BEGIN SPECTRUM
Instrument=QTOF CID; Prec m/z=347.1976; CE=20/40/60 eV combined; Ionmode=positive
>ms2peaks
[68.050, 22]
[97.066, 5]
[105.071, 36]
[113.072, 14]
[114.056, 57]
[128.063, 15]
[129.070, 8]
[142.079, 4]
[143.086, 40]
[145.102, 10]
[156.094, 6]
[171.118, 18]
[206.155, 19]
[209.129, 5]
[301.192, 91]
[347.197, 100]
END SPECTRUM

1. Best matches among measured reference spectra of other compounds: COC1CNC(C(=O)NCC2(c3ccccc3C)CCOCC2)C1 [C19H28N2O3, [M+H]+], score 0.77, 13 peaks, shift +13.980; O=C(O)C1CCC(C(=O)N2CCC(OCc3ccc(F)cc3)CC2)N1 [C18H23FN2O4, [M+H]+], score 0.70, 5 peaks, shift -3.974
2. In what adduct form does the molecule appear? [M+H]+
3. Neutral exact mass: 346.1893
4. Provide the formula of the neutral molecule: C19H26N2O4
5. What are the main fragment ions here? 301.192 C18H25N2O2+, 143.086 C11H11+, 114.056 C5H8NO2+
6. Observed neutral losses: CH2O2 (formic acid (or H2O + CO)) to 301.192
7. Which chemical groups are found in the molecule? carboxylic acid, amide, secondary amine, benzene ring, pyrrolidine
8. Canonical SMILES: C1COCCC1(CNC(=O)C1CCC(C(=O)O)N1)c1ccccc1C
9. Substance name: (2S,5R)-5-({[4-(2-methylphenyl)oxan-4-yl]methyl}carbamoyl)pyrrolidine-2-carboxylic acid
